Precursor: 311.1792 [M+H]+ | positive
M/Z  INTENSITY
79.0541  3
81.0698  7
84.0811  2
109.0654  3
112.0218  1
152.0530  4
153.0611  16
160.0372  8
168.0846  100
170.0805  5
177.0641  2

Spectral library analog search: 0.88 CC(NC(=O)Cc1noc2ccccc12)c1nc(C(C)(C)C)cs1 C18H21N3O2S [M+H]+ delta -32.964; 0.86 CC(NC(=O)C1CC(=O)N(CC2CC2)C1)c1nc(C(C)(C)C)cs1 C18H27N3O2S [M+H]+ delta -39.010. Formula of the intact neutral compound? C16H26N2O2S. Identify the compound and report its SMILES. CC(O)(CC(=O)NC(C)c1nc(C(C)(C)C)cs1)C1CC1. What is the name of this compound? N-[1-(4-tert-butyl-1,3-thiazol-2-yl)ethyl]-3-cyclopropyl-3-hydroxybutanamide. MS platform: Bruker timsTOF Pro 2. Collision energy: 40 eV. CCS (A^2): 175.2.
